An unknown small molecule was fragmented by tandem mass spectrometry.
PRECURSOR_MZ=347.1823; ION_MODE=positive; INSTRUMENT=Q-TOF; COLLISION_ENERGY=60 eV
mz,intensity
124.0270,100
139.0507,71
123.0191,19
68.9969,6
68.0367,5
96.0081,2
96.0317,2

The [M+H]+ assignment implies a neutral mass of 347.1823 - 1.0073 = 346.1750 Da.
Neutral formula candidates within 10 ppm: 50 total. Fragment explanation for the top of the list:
C16H22N6O3 -0.9 ppm, 100%
C10H23N10O2P +2.1 ppm, 100%
C13H23FN6O4 -4.2 ppm, 100%
C14H27N4O4P -5.7 ppm, 100%
C16H27FN2O3S +6.9 ppm, 100%
Rather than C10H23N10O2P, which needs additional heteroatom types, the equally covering C16H22N6O3 is selected (-0.9 ppm, RDBE 9).
Subformula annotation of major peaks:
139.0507 C6H7N2O2+, loss of C10H16N4O
123.0191 C5H3N2O2+, loss of C11H20N4O
68.0367 C3H4N2+, loss of C13H19N4O3
Pieces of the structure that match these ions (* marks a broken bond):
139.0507 *C(=O)c1cnn(C)c1OC
Solution: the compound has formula C16H22N6O3 and SMILES COc1c(C(=O)N2CCC(c3cc(O)nc(N(C)C)n3)C2)cnn1C.
